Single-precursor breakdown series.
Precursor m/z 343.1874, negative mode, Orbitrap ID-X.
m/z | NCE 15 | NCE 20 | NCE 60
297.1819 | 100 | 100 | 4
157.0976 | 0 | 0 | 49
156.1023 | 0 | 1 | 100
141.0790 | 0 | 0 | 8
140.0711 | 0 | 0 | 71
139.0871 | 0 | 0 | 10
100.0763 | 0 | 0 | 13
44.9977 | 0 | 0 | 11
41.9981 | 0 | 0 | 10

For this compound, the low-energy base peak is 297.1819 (C15H25N2O4-) and the high-energy base peak is 156.1023 (C8H14NO2-).
1. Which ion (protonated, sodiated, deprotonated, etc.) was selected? [M+HCOO]-
2. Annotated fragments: 297.1819 C15H25N2O4-, 157.0976 C7H13N2O2-, 156.1023 C8H14NO2-, 140.0711 C7H10NO2-, 100.0763 C5H10NO-, 44.9977 CHO2-
3. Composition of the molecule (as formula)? C15H26N2O4
4. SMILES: CC(C)(C)C(=O)NCC(=O)N1CCC(CCC(=O)O)CC1
